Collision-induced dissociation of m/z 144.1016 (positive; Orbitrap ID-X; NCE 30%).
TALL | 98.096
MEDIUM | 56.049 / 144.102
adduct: [M+H]+
neutral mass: 143.0946
formula: C7H13NO2
fragments: 98.096 C6H12N+, 56.049 C3H6N+
smiles: CC1CCNC(C(=O)O)C1
name: 4-methylpiperidine-2-carboxylic acid
